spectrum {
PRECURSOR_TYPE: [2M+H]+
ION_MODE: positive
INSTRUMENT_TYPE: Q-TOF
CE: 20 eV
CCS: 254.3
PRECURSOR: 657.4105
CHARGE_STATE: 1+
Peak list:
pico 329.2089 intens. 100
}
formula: C17H24N6O
precursor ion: C34H49N12O2+
fragments: 329.2089 C17H25N6O+
